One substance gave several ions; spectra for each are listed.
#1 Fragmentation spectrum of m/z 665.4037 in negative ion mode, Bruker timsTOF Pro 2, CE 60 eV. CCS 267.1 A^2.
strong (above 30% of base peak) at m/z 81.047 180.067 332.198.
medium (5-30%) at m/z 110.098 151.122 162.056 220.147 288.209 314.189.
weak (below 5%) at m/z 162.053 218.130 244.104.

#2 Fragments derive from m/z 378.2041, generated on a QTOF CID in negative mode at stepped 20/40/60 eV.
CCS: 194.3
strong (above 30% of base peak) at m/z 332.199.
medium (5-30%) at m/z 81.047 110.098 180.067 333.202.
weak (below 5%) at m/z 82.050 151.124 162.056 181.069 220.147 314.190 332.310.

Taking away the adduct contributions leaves 333.2055 from 665.4037 as [2M-H]-; 333.2059 from 378.2041 as [M+HCOO]-.
Question: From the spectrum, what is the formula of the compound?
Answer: C18H27N3O3
Question: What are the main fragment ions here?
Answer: from the [M+HCOO]- precursor, 332.199 C18H26N3O3-, 180.067 C9H10NO3-, 151.124 C9H15N2-, 110.098 C7H12N-, 81.047 C4H5N2-
Question: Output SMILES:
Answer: CCC(CC)n1nc(C)cc1C(=O)NC1CC2CC(C(=O)O)CC21
